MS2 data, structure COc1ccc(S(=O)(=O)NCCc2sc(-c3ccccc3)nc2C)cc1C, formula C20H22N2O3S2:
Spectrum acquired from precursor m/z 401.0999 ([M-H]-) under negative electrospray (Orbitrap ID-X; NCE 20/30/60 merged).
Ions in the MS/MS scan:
m/z 188.0536/100.0(C11H10NS-) 173.0297/24.4 401.0988/21.3(C20H21N2O3S2-) 147.0267/9.3 146.0190/2.2
